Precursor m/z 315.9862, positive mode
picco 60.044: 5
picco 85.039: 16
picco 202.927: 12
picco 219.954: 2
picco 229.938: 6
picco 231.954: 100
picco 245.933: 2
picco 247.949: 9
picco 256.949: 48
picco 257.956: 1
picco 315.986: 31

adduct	[M+H]+
formula	C9H10BrN5OS
fragments	231.954 C6H7BrN3S+, 229.938 C6H5BrN3S+, 202.927 C5H4BrN2S+, 85.039 C3H5N2O+
groups	thioether; pyrimidine; aryl bromide
smiles	N(Cc1nnc(C)o1)c1nc(SC)ncc1Br
instrument	Orbitrap ID-X
collision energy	NCE 30%
